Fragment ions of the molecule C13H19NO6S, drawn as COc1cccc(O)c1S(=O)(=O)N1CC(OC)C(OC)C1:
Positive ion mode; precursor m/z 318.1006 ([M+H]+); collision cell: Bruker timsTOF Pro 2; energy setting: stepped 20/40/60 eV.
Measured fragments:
{"peak_list": [[68.051, 356], [71.050, 100], [83.037, 144], [93.034, 152], [95.050, 82], [98.061, 1000], [100.076, 727], [108.021, 127], [132.103, 882], [139.040, 140], [187.007, 307], [318.102, 303]]}
